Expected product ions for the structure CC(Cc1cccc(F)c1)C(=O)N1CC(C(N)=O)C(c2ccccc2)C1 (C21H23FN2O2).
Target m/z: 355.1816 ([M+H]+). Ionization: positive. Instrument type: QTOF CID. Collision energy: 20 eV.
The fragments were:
BEGIN PEAKS
- 109.045 ... 10% "C7H6F+"
- 137.077 ... 17% "C9H10F+"
- 174.092 ... 23%
- 191.119 ... 100%
- 338.156 ... 13% "C21H21FNO2+"
- 355.182 ... 71% "C21H24FN2O2+"
END PEAKS
